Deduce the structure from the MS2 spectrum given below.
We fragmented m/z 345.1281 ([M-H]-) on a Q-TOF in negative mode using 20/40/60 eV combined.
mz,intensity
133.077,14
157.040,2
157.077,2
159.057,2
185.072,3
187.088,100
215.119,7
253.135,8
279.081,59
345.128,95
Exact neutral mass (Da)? 346.1351
Molecular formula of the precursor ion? C18H21N2O3S-
Can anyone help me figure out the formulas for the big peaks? 279.081 C13H15N2O3S-, 253.135 C16H17N2O-, 215.119 C13H15N2O-, 187.088 C11H11N2O-, 133.077 C8H9N2-
Based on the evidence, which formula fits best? C18H22N2O3S
Substructures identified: amide, aniline nitrogen, sulfonamide, benzene ring
Compound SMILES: O=C(Nc1ccc(C)c(N2CCCS2(=O)=O)c1)C1CC2C=CC1C2
